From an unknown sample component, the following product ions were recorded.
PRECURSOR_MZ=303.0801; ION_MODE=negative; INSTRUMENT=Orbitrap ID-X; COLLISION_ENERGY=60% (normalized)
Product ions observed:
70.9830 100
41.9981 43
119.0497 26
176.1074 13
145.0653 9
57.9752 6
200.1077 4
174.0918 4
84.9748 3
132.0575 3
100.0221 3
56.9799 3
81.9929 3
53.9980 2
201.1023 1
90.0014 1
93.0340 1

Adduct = [M-H]-
Precursor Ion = C15H15N2O3S-
Fragments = 119.0497 C8H7O-, 70.9830 C2HNS-, 41.9981 CNO-
Diagnostic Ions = 41.9981 = cyanate
Formula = C15H16N2O3S
Rdbe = 9
Smiles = O=C(c1csc(=O)[nH]1)N1CCC(c2ccc(O)cc2)CC1
